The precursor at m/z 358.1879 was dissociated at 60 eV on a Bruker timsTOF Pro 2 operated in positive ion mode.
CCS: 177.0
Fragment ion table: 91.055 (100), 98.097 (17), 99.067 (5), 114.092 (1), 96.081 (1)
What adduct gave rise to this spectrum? [M+H]+
Monoisotopic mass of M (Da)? 357.1801
Any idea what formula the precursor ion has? C18H24N5O3+
Identify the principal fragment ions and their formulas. 99.067 C3H7N4+, 98.097 C6H12N+, 91.055 C7H7+
What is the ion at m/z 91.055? C7H7+
For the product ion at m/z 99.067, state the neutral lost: C15H17NO3
Any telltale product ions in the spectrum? 91.055 = benzyl/tropylium
Which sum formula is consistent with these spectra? C18H23N5O3
What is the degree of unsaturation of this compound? 10
Substructures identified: amide, lactam, benzene ring
Common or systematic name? 2-[3-(benzyloxy)-2-oxoazepan-1-yl]-N-(4-methyl-4H-1,2,4-triazol-3-yl)acetamide
Proposed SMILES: Cn1cnnc1NC(=O)CN1CCCCC(OCc2ccccc2)C1=O
